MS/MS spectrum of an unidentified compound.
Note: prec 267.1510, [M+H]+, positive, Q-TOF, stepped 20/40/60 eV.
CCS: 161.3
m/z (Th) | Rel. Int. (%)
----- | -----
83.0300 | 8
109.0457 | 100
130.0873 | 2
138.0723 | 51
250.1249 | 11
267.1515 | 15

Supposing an [M+H]+ ion, M works out to 267.1510 - 1.0073 = 266.1437 Da.
Searched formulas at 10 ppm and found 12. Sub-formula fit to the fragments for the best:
C7H19FN8S -0.1 ppm, 11%
C11H20F2N2O3 -1.8 ppm, 7%
C14H19FN2O2 +2.5 ppm, 100%
C7H16F2N8O +8.3 ppm, 41%
C9H22N4O3S +9.3 ppm, 37%
The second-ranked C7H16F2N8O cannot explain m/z 130.0873, whereas C14H19FN2O2 assigns it as C6H12NO2+.
On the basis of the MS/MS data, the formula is C14H19FN2O2 (+2.5 ppm; 6 rings and double bonds).
Fragment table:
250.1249 C14H17FNO2+, loss of ammonia (H3N)
138.0723 C8H9FN+, loss of C6H11NO2
109.0457 C7H6F+, loss of C7H14N2O2; fluorobenzyl
Putative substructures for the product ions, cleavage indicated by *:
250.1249 *C(=O)C1(CNCc2cccc(F)c2)CCOCC1
138.0723 *CNCc1cccc(F)c1
109.0457 *Cc1cccc(F)c1
This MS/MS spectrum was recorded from NC(=O)C1(CNCc2cccc(F)c2)CCOCC1, which has the formula C14H19FN2O2.
